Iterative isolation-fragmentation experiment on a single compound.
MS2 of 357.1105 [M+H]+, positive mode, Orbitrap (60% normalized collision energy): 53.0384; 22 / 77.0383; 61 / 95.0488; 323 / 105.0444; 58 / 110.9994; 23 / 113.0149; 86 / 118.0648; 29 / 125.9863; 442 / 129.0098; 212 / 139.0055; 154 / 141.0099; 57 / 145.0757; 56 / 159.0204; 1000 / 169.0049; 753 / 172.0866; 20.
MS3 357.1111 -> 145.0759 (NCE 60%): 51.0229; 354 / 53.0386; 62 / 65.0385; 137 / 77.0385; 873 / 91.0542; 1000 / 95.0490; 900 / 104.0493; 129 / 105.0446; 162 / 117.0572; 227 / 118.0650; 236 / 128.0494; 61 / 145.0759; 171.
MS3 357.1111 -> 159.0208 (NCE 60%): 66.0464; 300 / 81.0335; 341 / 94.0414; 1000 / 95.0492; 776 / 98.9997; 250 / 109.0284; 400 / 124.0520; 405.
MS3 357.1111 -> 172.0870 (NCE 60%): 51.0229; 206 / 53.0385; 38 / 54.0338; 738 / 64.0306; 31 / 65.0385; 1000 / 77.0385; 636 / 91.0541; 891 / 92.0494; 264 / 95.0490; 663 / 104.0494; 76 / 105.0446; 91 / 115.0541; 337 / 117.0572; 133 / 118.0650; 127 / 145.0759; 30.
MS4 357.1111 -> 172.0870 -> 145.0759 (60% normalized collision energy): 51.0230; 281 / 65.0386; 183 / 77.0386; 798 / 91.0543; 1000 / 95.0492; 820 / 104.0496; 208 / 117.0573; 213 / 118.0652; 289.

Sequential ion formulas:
C18H18ClN4O2+ -(C8H8ClNO2)-> C10H10N3+ -(CHN)-> C9H9N2+
{"formula": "C18H17ClN4O2", "smiles": "COc1cc(Cl)cc(C(=O)NCCc2cnn(-c3ccccc3)n2)c1"}
